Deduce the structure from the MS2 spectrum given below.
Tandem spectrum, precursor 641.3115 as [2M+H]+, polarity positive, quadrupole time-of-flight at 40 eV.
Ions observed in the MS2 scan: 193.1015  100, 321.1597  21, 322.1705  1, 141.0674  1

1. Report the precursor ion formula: C40H41N4O4+
2. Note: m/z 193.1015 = C15H13+
3. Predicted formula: C20H20N2O2
4. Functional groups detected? amide, lactam, benzene ring
5. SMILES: O=C1CCC(C(=O)N2CC=C(c3cccc4ccccc34)CC2)N1
